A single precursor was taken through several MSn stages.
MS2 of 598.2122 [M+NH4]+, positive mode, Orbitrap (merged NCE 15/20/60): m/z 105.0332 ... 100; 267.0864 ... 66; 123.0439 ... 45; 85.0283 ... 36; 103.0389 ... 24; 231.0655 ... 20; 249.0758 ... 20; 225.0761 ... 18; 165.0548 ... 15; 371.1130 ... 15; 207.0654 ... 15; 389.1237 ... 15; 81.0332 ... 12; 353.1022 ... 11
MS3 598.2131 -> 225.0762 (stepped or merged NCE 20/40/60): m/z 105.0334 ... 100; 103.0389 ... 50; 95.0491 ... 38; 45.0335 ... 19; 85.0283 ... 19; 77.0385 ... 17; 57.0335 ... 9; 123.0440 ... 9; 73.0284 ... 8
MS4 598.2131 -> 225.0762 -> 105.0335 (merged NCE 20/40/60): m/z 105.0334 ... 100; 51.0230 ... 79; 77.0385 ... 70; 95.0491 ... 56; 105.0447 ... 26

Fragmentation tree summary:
C27H36NO14+ -(C16H23NO9)-> C11H13O5+ -(C4H8O4)-> C7H5O+
What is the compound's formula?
C27H32O14
Deduced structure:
O1C(COC(=O)c2ccccc2)C(O)C(O)C(O)C1Oc1ccc(O)cc1COC(=O)C1(O)C(O)CCC(O)C1O
